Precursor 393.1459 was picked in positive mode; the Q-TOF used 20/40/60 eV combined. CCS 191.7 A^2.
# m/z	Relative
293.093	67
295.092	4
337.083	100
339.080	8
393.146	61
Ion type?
[M+Na]+
Neutral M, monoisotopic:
370.1562
Formulas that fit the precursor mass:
C17H26N2O5S (+1.2 ppm), C13H25F2N4O4P (-4.0 ppm), C15H23FN6O2S (-5.5 ppm), C23H21F3O (+6.0 ppm), C13H28FN4O3PS (-10.0 ppm); 85 CHNOPSFCl formulas within 10 ppm
So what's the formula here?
C17H26N2O5S
Determine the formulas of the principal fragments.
337.083 C13H18N2NaO5S+; 293.093 C12H18N2NaO3S+
SMILES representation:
COc1ccc(S(=O)(=O)NC2CCN(C(=O)OC(C)(C)C)CC2)cc1
